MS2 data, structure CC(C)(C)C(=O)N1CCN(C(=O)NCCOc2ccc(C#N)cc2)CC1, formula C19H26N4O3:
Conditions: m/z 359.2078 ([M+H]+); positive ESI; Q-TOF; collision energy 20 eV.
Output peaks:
strong (>30%)	87.0923 [C4H11N2+],171.1497 [C9H19N2O+]
medium (5-30%)	85.0653 [C5H9O+],197.1288 [C10H17N2O2+],273.1353 [C14H17N4O2+],275.1515 [C14H19N4O2+],359.2083 [C19H27N4O3+]
weak (<5%)	113.0717 [C5H9N2O+],257.1399 [C14H17N4O+]
